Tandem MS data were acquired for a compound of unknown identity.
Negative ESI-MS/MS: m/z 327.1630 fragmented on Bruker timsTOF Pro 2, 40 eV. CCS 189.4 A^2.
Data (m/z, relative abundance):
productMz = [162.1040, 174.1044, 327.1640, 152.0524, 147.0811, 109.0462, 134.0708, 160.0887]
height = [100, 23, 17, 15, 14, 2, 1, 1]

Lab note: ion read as [M-H]-, so M = 327.1630 + 1.0073 = 328.1703 Da.
Accurate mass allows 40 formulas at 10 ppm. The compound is C18H21FN4O (+1.0 ppm, 10 rings plus double bonds).
Can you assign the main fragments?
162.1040 C9H12N3-, loss of C9H8FNO
152.0524 C8H7FNO-, loss of C10H13N3
Fragment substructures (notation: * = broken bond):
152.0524 *N(*)C(=O)c1ccc(C)c(F)c1
The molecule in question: 4-(5-cyclopropyl-1H-1,2,4-triazol-3-yl)-1-(3-fluoro-4-methylbenzoyl)piperidine (C18H21FN4O), SMILES Cc1ccc(C(=O)N2CCC(c3n[nH]c(C4CC4)n3)CC2)cc1F.
